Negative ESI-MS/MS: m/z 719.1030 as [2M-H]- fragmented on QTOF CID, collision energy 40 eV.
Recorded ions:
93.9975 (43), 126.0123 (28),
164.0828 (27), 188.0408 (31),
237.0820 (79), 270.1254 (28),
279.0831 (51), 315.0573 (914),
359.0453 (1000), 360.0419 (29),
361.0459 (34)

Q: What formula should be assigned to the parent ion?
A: C28H33Cl2N4O10S2-
Q: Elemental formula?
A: C14H17ClN2O5S
Q: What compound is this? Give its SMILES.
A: CS(=O)(=O)N1CCC(C(=O)Nc2ccc(Cl)c(C(=O)O)c2)CC1
